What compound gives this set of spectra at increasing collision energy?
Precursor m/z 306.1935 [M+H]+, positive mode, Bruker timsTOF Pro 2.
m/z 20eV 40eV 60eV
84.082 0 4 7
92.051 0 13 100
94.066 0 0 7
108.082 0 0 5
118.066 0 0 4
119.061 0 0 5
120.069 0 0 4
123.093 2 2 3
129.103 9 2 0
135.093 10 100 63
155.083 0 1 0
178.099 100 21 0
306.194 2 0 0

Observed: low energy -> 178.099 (C9H12N3O+) base peak; high energy -> 92.051 (C6H6N+) base peak.
Interpreted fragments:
178.099 C9H12N3O+; 135.093 C8H11N2+; 92.051 C6H6N+
What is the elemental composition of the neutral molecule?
C15H23N5O2
Molecular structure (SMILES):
CN(C)c1ncccc1CNC(=O)NC1CCCCNC1=O
